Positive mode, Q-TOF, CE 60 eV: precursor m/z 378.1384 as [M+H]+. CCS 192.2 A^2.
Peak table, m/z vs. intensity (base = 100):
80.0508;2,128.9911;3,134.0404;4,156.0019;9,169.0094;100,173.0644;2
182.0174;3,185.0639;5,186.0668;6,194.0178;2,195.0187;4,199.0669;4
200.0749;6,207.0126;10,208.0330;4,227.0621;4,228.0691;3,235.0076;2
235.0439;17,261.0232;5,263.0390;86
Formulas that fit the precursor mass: C19H21ClFN3O2 (+1.3 ppm), C18H26Cl2FNO2 (-3.6 ppm), C12H15F4N9O (-6.5 ppm), C24H21ClFN (-9.4 ppm); 101 CHNOPSFCl formulas within 10 ppm
Which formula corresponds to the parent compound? C19H21ClFN3O2
Top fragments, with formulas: 263.0390 C13H9ClFN2O+; 235.0439 C12H9ClFN2+; 207.0126 C10H5ClFN2+; 200.0749 C12H9FN2+; 185.0639 C12H8FN+
Which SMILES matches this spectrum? CC(C)(O)C1CN(C(=O)c2nn(-c3ccc(Cl)cc3F)c3c2CCC3)C1
